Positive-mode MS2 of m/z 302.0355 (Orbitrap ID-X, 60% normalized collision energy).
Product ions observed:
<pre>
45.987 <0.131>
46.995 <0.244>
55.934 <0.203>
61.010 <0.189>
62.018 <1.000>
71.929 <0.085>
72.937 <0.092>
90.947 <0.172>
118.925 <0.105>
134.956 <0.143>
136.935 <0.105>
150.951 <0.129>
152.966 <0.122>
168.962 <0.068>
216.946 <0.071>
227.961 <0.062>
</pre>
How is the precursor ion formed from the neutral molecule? [M+H]+. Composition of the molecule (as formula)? C13H13Cl2NO3.
